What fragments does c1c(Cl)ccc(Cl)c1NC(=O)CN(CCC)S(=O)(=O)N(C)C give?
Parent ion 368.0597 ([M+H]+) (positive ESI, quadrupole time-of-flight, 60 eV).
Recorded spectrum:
173.988;109(C7H6Cl2N+) 159.972;323 153.022;94 132.961;999 125.002;75 123.995;100(C6H3ClN+) 108.012;438(C2H6NO2S+) 93.996;53(CH4NO2S+) 72.081;86(C4H10N+)
